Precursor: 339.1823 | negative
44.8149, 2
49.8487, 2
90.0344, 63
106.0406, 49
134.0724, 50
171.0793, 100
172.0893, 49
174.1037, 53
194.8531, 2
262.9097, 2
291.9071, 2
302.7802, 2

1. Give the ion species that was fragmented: [M-H]-
2. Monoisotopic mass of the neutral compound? 340.1899
3. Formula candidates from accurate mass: C19H24N4O2 (-1.0 ppm), C12H29FN6S2 (+4.9 ppm), C12H29N4O5P (+5.9 ppm); 35 CHNOPSFCl formulas within 10 ppm
4. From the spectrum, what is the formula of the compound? C19H24N4O2
5. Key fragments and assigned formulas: 174.1037 C10H12N3-; 134.0724 C7H8N3-; 90.0344 C6H4N-
6. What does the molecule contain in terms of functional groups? amide, pyrrolidine, furan
7. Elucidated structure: Cc1coc(C)c1C(=O)N1CC(c2nc(C3CC3)n[nH]2)C(C2CC2)C1
8. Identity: 3-cyclopropyl-5-[(3R,4R)-4-cyclopropyl-1-(2,4-dimethylfuran-3-carbonyl)pyrrolidin-3-yl]-1H-1,2,4-triazole
9. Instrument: Bruker timsTOF Pro 2
10. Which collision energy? 60 eV
11. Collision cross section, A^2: 198.8
